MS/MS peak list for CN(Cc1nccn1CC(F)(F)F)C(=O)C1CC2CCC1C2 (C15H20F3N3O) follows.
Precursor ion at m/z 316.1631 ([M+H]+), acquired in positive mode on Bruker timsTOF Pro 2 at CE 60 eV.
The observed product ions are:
intense (>30%) at m/z 95.0860 [C7H11+]	151.0483 [C5H6F3N2+]	163.0485 [C6H6F3N2+].
moderate (5-30%) at m/z 93.0703 [C7H9+]	131.0420 [C5H5F2N2+].
faint (<5%) at m/z 67.0548 [C5H7+]	81.0450 [C4H5N2+]	82.0527 [C4H6N2+]	111.0357 [C5H4FN2+].
Ion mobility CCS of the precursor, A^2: 169.3
